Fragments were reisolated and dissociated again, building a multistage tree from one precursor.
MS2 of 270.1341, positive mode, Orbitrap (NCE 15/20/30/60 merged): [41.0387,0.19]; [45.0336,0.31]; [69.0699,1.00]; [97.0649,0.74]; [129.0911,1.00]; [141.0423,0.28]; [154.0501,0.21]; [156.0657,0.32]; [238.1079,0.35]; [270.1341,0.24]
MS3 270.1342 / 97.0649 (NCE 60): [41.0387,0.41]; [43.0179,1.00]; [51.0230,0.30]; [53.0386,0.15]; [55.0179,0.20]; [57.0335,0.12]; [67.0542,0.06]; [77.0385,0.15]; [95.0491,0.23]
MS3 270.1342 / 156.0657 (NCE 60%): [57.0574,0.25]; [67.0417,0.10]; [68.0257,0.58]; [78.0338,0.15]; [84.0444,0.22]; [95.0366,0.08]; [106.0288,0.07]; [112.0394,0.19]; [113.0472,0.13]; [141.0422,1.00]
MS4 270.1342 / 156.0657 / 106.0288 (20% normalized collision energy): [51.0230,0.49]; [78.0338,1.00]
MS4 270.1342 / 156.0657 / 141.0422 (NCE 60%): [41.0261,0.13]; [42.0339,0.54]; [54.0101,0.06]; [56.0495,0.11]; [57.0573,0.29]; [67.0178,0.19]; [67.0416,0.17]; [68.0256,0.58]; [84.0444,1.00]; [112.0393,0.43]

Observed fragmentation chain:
C13H20NO5+, minus C7H11NO4 gives C6H9O+
C13H20NO5+, minus C6H10O2 gives C7H10NO3+, minus CH6O2 gives C6H4NO+
C13H20NO5+, minus C6H10O2 gives C7H10NO3+, minus CH3 gives C6H7NO3+
- Ionized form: [M+H]+
- Give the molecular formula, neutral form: C13H19NO5
- Which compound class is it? Hydropyridines
- Canonical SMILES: COC(O)(CC(C)C)C1Oc2cc(C)[nH]c(=O)c2O1
